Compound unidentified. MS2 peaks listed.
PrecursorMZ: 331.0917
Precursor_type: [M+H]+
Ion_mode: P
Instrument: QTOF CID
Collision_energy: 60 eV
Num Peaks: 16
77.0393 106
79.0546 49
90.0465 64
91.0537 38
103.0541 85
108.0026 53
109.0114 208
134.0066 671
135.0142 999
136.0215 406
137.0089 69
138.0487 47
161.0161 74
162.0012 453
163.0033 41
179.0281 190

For [M+H]+ the neutral molecule weighs 331.0917 - 1.0073 = 330.0844.
Candidates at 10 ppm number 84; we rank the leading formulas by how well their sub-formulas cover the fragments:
C14H16F2N2O3S -1.7 ppm, 100%
C17H15FN2O2S +1.8 ppm, 100%
C14H13F3N2O4 +5.1 ppm, 100%
C12H16ClFN6S +4.4 ppm, 89%
C14H14ClF3N4 -4.5 ppm, 89%
Fragment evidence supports C17H15FN2O2S and C14H13F3N2O4 equally; accepted formula C17H15FN2O2S at +1.8 ppm with RDBE 11.
Identify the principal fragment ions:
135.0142 C7H5NS+, loss of C10H11FNO2
103.0541 C8H7+, loss of C9H9FN2O2S
91.0537 C7H7+, loss of C10H9FN2O2S; benzyl/tropylium
90.0465 C7H6+, loss of C10H10FN2O2S
79.0546 C6H7+, loss of C11H9FN2O2S
Cleavage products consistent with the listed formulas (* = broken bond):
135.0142 *c1ccc2ncsc2c1
79.0546 *c1cccc(*)c1
Note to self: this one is COc1cccc(C(CF)NC(=O)c2ccc3ncsc3c2)c1, C17H15FN2O2S.
